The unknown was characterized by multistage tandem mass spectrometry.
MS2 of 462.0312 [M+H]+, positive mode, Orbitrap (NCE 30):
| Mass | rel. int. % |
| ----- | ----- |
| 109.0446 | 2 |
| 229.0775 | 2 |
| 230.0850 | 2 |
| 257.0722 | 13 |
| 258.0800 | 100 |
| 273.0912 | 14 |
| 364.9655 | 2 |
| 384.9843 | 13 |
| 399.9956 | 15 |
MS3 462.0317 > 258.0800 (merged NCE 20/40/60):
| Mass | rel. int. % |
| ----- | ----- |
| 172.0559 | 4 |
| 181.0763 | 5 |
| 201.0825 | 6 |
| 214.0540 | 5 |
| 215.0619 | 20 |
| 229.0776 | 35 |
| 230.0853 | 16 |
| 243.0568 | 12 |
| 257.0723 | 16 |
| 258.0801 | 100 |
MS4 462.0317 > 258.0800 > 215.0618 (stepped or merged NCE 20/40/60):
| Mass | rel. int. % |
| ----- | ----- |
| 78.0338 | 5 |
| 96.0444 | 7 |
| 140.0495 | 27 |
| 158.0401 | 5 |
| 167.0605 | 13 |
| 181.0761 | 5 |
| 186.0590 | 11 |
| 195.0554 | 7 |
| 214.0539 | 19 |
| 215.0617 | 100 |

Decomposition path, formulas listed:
C16H18FIN3O4+ -(C2H7INO2)-> C14H11FN2O2+ -(C2H3O)-> C12H8FN2O+
Formula	C16H17FIN3O4
Smiles	Cc1cc(C(=O)NOCCO)c(Nc2ccc(I)cc2F)n(C)c1=O
